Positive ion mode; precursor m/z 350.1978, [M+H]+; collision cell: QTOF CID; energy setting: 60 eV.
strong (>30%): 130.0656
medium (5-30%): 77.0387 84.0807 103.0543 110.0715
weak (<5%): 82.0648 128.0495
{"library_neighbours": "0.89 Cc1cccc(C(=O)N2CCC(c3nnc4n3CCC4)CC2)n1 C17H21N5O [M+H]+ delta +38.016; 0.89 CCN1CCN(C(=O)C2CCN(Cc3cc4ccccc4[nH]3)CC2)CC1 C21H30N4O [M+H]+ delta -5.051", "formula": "C20H23N5O", "precursor_ion": "C20H24N5O+", "fragments": "130.0656 C9H8N+; 110.0715 C5H8N3+; 84.0807 C5H10N+; 77.0387 C6H5+", "diagnostic_ions": "130.0656 = indolylmethyl (quinolinium), 84.0807 = tetrahydropyridinium (piperidine type), 77.0387 = phenyl", "name": "2-(1H-indol-3-yl)-1-{4-[(6-methylpyridazin-3-yl)amino]piperidin-1-yl}ethan-1-one", "smiles": "c1[nH]c2ccccc2c1CC(=O)N1CCC(Nc2ccc(C)nn2)CC1"}
